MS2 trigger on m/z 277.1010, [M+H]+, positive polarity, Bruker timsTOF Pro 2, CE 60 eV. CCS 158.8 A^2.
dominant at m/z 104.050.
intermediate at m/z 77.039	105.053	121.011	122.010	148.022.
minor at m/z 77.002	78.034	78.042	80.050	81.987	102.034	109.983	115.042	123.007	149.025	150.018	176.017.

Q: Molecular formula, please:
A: C14H16N2O2S
Q: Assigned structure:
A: C1(CNC(=O)c2sccc2-n2cccc2)CCCO1
